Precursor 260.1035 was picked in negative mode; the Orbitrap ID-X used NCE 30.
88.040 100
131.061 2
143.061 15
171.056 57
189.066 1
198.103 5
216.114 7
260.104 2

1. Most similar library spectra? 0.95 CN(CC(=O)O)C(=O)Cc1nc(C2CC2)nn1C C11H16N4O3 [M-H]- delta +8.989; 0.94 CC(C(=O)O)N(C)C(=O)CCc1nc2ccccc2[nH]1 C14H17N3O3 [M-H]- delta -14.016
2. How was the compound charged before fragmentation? [M-H]-
3. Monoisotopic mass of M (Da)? 261.1113
4. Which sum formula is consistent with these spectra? C13H15N3O3
5. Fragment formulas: 216.114 C12H14N3O-; 198.103 C12H12N3-; 171.056 C10H7N2O-; 143.061 C9H7N2-; 88.040 C3H6NO2-
6. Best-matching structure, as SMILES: CC(NC(=O)CCc1nc2ccccc2[nH]1)C(=O)O
